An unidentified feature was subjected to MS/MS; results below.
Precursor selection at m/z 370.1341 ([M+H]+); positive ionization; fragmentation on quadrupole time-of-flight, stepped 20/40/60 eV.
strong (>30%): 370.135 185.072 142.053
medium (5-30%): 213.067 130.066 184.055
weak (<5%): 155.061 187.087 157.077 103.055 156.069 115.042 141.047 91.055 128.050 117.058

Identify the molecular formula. C18H19N5O2S
Assigned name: 1-(4-methylphenyl)-N-[5-(2-methylpropyl)-1,3,4-thiadiazol-2-yl]-4-oxo-1,4-dihydropyridazine-3-carboxamide
SMILES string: n1c(C(=O)Nc2nnc(CC(C)C)s2)c(=O)ccn1-c1ccc(C)cc1
